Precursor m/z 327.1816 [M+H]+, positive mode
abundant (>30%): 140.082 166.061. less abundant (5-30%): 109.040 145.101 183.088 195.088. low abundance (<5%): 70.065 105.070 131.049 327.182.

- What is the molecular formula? C18H22N4O2
- Propose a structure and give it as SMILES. CC1(C)CN(C(=O)NCc2nc(C3CC3)no2)C1c1ccccc1
- Compound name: N-[(3-cyclopropyl-1,2,4-oxadiazol-5-yl)methyl]-3,3-dimethyl-2-phenylazetidine-1-carboxamide
- MS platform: Orbitrap ID-X
- Collision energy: NCE 20%
